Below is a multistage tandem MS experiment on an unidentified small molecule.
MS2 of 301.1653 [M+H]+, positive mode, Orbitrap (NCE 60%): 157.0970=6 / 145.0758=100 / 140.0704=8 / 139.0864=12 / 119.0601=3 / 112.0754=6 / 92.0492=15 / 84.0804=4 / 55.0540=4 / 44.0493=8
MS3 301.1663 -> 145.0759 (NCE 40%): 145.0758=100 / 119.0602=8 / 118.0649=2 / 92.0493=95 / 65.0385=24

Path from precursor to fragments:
C16H21N4O2+ -(C7H12N2O2)-> C9H9N2+
formula: C16H20N4O2
smiles: CC(NC(=O)C1CCN(C)C(=O)C1)c1nc2ccccc2[nH]1
